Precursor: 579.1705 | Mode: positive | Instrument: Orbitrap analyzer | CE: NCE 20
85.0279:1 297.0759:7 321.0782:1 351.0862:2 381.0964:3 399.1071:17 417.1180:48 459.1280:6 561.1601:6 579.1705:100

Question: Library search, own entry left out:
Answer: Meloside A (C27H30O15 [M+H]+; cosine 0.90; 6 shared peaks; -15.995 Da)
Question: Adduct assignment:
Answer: [M+H]+
Question: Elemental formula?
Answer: C27H30O14
Question: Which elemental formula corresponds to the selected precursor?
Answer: C27H31O14+
Question: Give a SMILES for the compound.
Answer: O=c1c(-c2ccc(OC3OC(CO)C(O)C(O)C3O)cc2)coc2c(C3OC(CO)C(O)C(O)C3O)c(O)ccc12
